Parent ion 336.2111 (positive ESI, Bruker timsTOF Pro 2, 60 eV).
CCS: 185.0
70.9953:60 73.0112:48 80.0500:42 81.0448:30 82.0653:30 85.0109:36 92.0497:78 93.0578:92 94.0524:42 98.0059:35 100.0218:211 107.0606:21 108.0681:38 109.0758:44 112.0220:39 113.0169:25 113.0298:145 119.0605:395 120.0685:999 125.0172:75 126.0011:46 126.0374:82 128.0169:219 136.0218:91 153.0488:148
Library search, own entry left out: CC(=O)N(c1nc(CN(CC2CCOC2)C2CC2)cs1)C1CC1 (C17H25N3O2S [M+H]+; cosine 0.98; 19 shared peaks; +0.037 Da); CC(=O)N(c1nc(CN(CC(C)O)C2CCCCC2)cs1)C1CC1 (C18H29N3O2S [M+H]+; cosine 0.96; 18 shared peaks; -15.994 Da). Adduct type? [M+H]+. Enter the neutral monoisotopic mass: 335.2031. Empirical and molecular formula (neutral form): C18H29N3OS. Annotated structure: CC(=O)N(c1nc(CNC(C)CC2CCCCC2)cs1)C1CC1.
